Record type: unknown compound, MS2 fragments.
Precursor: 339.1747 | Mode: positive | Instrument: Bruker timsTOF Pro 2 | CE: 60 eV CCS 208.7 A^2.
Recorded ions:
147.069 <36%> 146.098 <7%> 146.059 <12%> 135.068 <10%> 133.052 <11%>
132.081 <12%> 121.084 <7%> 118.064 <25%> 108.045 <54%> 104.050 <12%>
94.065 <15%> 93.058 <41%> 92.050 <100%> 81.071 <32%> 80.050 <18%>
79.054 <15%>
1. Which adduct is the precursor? [M+H]+
2. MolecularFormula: C17H26N2O3S
3. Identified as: N-[4-(cyclopentylsulfamoyl)phenyl]-4-methylpentanamide
4. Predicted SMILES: CC(C)CCC(=O)Nc1ccc(S(=O)(=O)NC2CCCC2)cc1
